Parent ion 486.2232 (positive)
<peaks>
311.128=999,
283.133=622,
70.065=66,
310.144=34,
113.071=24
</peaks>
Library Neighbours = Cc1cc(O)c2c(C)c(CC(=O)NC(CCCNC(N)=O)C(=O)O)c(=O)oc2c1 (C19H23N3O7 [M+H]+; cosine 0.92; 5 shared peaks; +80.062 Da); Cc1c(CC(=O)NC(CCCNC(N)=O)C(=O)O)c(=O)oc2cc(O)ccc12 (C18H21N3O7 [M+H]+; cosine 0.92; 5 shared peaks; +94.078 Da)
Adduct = [M+H]+
Formula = C25H31N3O7
Fragments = 311.128 C19H19O4+, 310.144 C19H20NO3+, 283.133 C18H19O3+, 70.065 C4H8N+
Name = EiM07-29236
Smiles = Cc1c(CC(=O)NC(CCCNC(N)=O)C(=O)O)c(=O)oc2c(C)c3occ(C(C)(C)C)c3cc12
Instrument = Orbitrap ID-X
Collision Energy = NCE 30%
